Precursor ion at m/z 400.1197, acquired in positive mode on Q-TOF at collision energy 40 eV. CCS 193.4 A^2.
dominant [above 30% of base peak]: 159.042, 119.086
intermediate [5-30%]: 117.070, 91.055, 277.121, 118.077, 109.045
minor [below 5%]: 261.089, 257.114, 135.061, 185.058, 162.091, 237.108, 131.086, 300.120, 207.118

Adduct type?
[M+H]+
Which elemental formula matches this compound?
C19H20F3NO3S
Annotated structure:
c1cc(C(F)(F)F)ccc1CS(=O)(=O)CC(=O)NCCc1ccccc1C
